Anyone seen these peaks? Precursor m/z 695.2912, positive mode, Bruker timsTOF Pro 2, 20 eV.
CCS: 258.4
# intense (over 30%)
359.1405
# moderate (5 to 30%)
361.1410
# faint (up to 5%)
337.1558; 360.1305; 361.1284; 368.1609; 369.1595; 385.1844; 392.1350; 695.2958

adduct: [2M+Na]+
formula: C17H24N2O3S
